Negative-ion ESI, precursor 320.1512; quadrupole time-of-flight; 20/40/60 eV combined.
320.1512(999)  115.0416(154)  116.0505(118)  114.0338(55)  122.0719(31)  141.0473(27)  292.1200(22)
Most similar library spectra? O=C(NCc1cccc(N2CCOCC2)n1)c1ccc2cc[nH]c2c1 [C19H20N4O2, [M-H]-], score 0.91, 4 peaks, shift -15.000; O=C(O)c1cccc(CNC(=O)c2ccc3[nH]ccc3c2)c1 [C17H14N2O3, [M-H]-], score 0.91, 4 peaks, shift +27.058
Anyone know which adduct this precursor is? [M-H]-
Identify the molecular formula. C18H19N5O
Product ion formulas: 122.0719 C6H8N3-, 116.0505 C8H6N-, 115.0416 C8H5N-, 114.0338 C8H4N-
Loss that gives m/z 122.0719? C12H10N2O
Detected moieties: amide; benzene ring; indole
Best-matching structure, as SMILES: CCNc1cc2c(nn1)CCN(C(=O)c1ccc3cc[nH]c3c1)C2
Compound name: N-ethyl-6-(1H-indole-6-carbonyl)-5H,6H,7H,8H-pyrido[4,3-c]pyridazin-3-amine
